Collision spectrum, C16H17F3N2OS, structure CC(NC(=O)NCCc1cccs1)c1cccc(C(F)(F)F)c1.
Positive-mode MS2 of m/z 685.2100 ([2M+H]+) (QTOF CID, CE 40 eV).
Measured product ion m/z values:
# over 30%
111.0270; 128.0534; 343.1091
# 5 to 30%
130.0482
# up to 5%
113.0233
